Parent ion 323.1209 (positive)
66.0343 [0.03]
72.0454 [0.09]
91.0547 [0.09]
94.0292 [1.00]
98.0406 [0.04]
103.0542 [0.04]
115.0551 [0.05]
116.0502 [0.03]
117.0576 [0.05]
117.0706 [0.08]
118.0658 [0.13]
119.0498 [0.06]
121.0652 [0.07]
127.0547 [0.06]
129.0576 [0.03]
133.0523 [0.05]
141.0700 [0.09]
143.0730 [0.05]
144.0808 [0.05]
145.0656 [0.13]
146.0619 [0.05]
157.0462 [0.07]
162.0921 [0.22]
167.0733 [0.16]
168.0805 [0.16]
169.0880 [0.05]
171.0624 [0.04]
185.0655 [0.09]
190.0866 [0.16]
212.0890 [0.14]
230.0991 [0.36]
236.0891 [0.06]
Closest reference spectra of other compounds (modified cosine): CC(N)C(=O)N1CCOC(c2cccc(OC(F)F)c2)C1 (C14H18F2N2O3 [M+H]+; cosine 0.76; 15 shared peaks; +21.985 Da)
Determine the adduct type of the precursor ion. [M+H]+
Exact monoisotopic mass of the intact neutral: 322.1129
Elemental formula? C16H16F2N2O3
Do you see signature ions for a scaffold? 91.0547 = benzyl/tropylium
What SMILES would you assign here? O=C(c1ccc[nH]1)N1CCOC(c2cccc(OC(F)F)c2)C1
Substance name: 2-[3-(difluoromethoxy)phenyl]-4-(1H-pyrrole-2-carbonyl)morpholine
Which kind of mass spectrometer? Bruker timsTOF Pro 2
Collision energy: 40 eV
CCS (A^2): 165.4
